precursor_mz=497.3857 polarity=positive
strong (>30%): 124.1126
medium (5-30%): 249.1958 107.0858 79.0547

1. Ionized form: [2M+H]+
2. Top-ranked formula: C15H24N2O
3. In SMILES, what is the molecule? CCC1(NC(=O)NC2C3C4CCC(C4)C23)CCC1
4. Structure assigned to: 1-(1-ethylcyclobutyl)-3-{tricyclo[3.2.1.0,2,4]octan-3-yl}urea
5. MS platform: Bruker timsTOF Pro 2
6. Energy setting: stepped 20/40/60 eV
7. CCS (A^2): 240.9
